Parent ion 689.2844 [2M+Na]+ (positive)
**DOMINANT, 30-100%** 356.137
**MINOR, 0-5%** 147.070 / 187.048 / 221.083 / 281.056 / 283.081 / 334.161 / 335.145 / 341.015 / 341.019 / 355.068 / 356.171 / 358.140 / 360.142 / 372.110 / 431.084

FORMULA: C20H19N3O2
GROUPS: amide; benzene ring
SMILES: O=C(Cc1n[nH]c(=O)c2ccccc12)Nc1cccc2c1CCCC2
INSTRUMENT: Bruker timsTOF Pro 2
COLLISION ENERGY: 40 eV
CCS: 252.1
